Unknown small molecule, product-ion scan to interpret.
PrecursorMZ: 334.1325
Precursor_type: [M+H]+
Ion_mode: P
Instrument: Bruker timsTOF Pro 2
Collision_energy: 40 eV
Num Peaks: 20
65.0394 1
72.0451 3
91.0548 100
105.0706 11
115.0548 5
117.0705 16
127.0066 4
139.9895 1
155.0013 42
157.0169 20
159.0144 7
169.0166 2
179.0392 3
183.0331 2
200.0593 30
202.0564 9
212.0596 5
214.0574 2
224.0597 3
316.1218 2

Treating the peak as [M+H]+ leaves a neutral of 334.1325 - 1.0073 = 333.1252 Da.
Elemental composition C17H20ClN3O2 (+2.5 ppm, RDBE 9), picked from 59 formulas within 10 ppm.
How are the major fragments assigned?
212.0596 C9H11ClN3O+, loss of C8H10O
200.0593 C8H11ClN3O+, loss of C9H10O
157.0169 C6H6ClN2O+, loss of C11H15NO
155.0013 C6H4ClN2O+, loss of C11H17NO
117.0705 C9H9+, loss of C8H12ClN3O2
105.0706 C8H9+, loss of C9H12ClN3O2
91.0548 C7H7+, loss of C10H14ClN3O2; benzyl/tropylium
Fragment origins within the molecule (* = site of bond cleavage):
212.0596 *C(*)Nc1ncc(C(=O)N(C)C)cc1Cl
200.0593 *Nc1ncc(C(=O)N(C)C)cc1Cl
157.0169 *Nc1ncc(C(*)=O)cc1Cl
155.0013 *Nc1ncc(C(*)=O)cc1Cl
All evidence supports C17H20ClN3O2 with the connectivity CN(C)C(=O)c1cnc(NC(CO)Cc2ccccc2)c(Cl)c1.
Stereochemistry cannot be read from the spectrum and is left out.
